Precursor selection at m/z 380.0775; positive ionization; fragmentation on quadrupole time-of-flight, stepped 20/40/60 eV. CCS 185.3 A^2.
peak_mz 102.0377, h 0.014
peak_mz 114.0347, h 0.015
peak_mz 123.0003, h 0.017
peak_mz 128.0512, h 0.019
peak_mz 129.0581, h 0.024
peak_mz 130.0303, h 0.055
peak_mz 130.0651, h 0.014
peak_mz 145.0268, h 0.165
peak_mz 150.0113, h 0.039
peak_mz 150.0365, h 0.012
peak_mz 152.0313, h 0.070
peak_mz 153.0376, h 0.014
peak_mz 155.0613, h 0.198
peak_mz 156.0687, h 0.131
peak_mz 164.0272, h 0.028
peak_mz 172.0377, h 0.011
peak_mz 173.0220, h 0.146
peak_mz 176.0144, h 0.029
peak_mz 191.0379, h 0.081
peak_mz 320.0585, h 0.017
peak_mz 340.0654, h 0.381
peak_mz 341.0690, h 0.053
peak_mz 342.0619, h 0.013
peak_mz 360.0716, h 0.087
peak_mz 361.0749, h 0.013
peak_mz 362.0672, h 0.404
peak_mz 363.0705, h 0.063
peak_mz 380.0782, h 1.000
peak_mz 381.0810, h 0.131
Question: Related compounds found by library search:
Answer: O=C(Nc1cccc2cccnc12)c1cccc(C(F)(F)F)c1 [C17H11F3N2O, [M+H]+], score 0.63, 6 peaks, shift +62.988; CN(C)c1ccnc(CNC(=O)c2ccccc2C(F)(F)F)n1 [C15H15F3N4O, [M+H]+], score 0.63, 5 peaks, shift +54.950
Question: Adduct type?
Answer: [M+H]+
Question: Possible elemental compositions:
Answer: C18H13ClF3N3O (+0.8 ppm), C16H12F3N5OS (-3.3 ppm), C14H15F2NO9 (-3.3 ppm), C11H23FNO6PS2 (+3.6 ppm), C11H20F2NO7PS (+9.5 ppm); 150 CHNOPSFCl formulas within 10 ppm
Question: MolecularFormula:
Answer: C18H13ClF3N3O
Question: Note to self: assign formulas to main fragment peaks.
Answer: 362.0672 C18H12ClF3N3+; 360.0716 C18H13ClF2N3O+; 340.0654 C18H12ClFN3O+; 173.0220 C8H4F3O+; 145.0268 C7H4F3+
Question: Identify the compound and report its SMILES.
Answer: Cc1cc(NC(=O)c2ccccc2C(F)(F)F)nn1-c1ccc(Cl)cc1
